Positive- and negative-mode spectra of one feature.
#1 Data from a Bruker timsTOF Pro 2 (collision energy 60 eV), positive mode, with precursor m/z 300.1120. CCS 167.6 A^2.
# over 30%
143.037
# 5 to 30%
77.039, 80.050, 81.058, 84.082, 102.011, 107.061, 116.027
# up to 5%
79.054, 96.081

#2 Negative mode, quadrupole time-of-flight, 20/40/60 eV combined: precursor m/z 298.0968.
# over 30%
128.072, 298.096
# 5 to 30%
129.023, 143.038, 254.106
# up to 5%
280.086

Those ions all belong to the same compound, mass 299.1047 from 300.1120 as [M+H]+, 299.1041 from 298.0968 as [M-H]-.
Predicted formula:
C13H18ClN3O3
Formula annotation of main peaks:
from the [M+H]+ precursor, 143.037 C6H8ClN2+; 84.082 C5H10N+; 81.058 C5H7N+; 80.050 C5H6N+; 77.039 C6H5+
Name:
1-[2-(4-chloro-3,5-dimethyl-1H-pyrazol-1-yl)acetamido]cyclopentane-1-carboxylic acid
Identify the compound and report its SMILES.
Cc1nn(CC(=O)NC2(C(=O)O)CCCC2)c(C)c1Cl
